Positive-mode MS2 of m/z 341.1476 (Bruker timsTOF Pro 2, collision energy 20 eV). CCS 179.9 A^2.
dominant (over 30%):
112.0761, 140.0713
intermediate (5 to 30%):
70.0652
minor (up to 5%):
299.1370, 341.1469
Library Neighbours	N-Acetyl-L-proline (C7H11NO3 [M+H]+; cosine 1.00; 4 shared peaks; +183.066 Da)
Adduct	[M+H]+
Formula	C17H19F3N2O2
Fragments	140.0713 C7H10NO2+, 112.0761 C6H10NO+, 70.0652 C4H8N+
Smiles	CC(=O)N1CCCC1C(=O)NC1(c2ccc(C(F)(F)F)cc2)CC1
